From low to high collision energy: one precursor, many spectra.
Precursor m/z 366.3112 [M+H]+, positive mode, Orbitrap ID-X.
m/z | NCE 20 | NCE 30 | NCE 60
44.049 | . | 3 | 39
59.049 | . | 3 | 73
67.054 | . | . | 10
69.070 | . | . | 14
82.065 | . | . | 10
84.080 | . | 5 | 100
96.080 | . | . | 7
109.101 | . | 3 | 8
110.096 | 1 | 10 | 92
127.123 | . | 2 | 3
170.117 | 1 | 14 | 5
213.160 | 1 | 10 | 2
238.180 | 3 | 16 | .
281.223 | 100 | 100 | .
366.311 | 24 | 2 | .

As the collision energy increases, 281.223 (C16H29N2O2+) gives way to 84.080 (C5H10N+) as the dominant ion.
Q: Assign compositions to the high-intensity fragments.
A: 281.223 C16H29N2O2+, 238.180 C14H24NO2+, 213.160 C11H21N2O2+, 170.117 C9H16NO2+, 110.096 C7H12N+, 84.080 C5H10N+, 82.065 C5H8N+, 69.070 C5H9+
Q: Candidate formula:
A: C21H39N3O2
Q: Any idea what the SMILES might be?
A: CCC(OC1CCCC1)C(=O)NCC1(N2CCCCC2)CCN(C)CC1
